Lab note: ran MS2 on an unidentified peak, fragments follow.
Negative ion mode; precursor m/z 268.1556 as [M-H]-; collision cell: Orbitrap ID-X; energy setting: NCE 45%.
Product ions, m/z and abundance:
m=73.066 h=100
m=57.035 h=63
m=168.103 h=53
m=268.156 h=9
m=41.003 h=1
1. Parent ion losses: C5H8O2 (a Boc group, as isobutene + CO2) to 168.103
2. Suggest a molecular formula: C14H23NO4
3. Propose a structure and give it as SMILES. CC(C)(C)OC(=O)N1CC(C(=O)O)C2(CCCC2)C1
